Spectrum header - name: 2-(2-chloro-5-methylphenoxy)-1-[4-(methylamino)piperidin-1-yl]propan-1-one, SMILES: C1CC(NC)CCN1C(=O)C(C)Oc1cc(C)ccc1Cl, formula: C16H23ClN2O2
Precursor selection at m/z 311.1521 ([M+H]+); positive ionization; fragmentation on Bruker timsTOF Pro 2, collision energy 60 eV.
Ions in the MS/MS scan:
30-100%: m/z 82.066 / 89.039 / 105.071 / 125.016
5-30%: m/z 68.050 / 77.040 / 79.055 / 83.073 / 84.081 / 91.055 / 99.000 / 103.055 / 115.055 / 116.062 / 133.065 / 134.073 / 141.048 / 169.042
0-5%: m/z 70.066 / 139.032
